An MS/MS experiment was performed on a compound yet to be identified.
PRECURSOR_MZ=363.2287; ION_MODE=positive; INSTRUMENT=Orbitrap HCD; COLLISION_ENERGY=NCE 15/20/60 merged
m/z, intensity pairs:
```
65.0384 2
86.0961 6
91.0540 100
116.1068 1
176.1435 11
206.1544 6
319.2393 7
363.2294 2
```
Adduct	[M+H]+
Formula	C20H30N2O4
Smiles	CCCCC(C=O)NC(=O)C(CC(C)C)NC(=O)OCc1ccccc1
Name	calpeptin
